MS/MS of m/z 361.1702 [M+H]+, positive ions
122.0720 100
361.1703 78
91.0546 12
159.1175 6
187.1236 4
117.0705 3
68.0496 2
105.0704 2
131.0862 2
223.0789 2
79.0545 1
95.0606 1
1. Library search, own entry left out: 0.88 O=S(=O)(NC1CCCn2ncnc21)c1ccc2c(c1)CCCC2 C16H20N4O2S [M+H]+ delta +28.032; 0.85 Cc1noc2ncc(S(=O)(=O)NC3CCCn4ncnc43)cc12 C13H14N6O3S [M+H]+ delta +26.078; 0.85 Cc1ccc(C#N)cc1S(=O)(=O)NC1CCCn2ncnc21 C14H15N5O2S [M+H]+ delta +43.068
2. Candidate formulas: C10H26ClFN8OS (+1.8 ppm), C18H24N4O2S (+2.6 ppm), C12H27Cl2FN6O (+6.1 ppm), C15H25F5N2S (-8.2 ppm), C13H29ClN2O7 (-9.5 ppm); 72 CHNOPSFCl formulas within 10 ppm
3. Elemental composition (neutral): C18H24N4O2S
4. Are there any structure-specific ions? 91.0546 = benzyl/tropylium
5. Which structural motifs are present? sulfonamide; benzene ring
6. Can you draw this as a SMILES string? O=S(=O)(NC1CCCn2ncnc21)c1ccc(C2CCCCC2)cc1
7. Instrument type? Bruker timsTOF Pro 2
8. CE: 20/40/60 eV combined
9. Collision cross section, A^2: 193.1
